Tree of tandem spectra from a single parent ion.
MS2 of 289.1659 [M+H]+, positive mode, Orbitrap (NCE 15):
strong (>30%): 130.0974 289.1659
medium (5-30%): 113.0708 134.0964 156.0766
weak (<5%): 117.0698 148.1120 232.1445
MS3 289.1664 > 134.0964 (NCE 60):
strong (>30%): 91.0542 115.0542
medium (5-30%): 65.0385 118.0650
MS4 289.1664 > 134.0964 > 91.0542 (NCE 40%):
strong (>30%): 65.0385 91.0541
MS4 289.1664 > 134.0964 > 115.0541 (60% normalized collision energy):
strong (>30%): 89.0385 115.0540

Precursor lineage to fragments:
C15H21N4O2+ -(C6H9N3O2)-> C9H12N+ -(C2H5N)-> C7H7+
C15H21N4O2+ -(C6H9N3O2)-> C9H12N+ -(H5N)-> C9H7+
Formula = C15H20N4O2
Smiles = CNC(=O)NC1CN(C(=O)NC2CC2c2ccccc2)C1
